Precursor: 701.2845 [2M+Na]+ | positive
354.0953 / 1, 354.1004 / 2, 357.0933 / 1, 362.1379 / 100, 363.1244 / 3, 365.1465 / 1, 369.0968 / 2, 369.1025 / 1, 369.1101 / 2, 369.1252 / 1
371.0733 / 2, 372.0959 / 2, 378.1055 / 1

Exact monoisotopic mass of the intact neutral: 339.1471. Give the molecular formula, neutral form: C20H21NO4. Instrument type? Bruker timsTOF Pro 2. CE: stepped 20/40/60 eV. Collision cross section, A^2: 249.3.
